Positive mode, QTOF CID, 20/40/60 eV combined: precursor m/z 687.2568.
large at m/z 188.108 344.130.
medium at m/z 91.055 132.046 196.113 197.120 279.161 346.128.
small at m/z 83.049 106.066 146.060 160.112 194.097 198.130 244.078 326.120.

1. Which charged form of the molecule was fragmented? [2M+H]+
2. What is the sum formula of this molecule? C19H21NO3S
3. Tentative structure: CC1CC1C(=O)Nc1cccc(CS(=O)(=O)Cc2ccccc2)c1
4. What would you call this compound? 2-methyl-N-[3-(phenylmethanesulfonylmethyl)phenyl]cyclopropane-1-carboxamide
